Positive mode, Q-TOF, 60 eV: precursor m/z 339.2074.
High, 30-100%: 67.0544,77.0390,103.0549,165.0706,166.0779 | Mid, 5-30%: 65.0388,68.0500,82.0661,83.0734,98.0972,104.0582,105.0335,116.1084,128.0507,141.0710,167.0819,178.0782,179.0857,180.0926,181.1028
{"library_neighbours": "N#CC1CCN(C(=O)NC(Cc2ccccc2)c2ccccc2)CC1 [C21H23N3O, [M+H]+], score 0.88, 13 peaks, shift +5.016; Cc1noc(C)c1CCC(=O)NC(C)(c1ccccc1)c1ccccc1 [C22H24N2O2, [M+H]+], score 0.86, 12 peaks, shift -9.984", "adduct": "[M+H]+", "formula": "C21H26N2O2", "fragments": "166.0779 C13H10+, 165.0706 C13H9+, 103.0549 C8H7+", "diagnostic_ions": "77.0390 = phenyl", "rdbe": "10", "smiles": "CN(CC1CC(O)C1)C(=O)NCC(c1ccccc1)c1ccccc1"}
